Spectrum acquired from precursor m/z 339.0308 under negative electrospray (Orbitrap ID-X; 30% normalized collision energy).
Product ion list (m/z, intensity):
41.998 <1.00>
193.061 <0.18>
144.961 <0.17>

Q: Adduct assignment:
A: [M-H]-
Q: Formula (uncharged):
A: C15H14Cl2N2O3
Q: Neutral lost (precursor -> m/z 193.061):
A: C6H4Cl2
Q: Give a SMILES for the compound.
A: c1(C(=O)NCCCNC(=O)c2cc(Cl)ccc2Cl)ccco1
